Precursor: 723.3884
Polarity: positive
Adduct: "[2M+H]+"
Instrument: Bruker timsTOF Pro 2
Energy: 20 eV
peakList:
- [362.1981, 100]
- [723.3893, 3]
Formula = C21H23N5O
